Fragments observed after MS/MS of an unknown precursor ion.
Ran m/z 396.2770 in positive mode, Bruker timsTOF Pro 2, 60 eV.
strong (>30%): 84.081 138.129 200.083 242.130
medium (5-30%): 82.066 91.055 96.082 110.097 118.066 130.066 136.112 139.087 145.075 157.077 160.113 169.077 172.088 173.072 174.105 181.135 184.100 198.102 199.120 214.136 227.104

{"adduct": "[M+H]+", "precursor_ion": "C23H34N5O+", "fragments": "242.130 C14H16N3O+, 200.083 C11H10N3O+, 157.077 C10H9N2+, 139.087 C7H11N2O+, 138.129 C9H16N+, 110.097 C7H12N+, 84.081 C5H10N+, 82.066 C5H8N+", "diagnostic_ions": "84.081 = tetrahydropyridinium (piperidine type)", "formula": "C23H33N5O", "rdbe": "10", "groups": "tertiary amine; urea; benzene ring; piperidine; pyrazole", "smiles": "Cc1ccccc1-n1ncc(NC(=O)NC2CCN(CC3CC3)CC2)c1C(C)C"}
